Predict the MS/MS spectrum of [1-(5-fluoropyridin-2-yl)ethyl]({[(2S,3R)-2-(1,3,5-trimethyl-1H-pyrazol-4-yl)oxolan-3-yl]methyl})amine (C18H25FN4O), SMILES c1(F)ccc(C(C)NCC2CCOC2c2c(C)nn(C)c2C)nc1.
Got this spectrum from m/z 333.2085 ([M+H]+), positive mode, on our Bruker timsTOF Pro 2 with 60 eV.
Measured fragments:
69.070=9[C5H9+]  81.057=12  94.066=7  109.076=28[C6H9N2+]  111.092=8[C6H11N2+]  123.092=20[C7H11N2+]  124.057=100[C7H7FN+]  135.093=24  145.075=7[C9H9N2+]  151.124=23  163.124=15  181.135=30[C10H17N2O+]
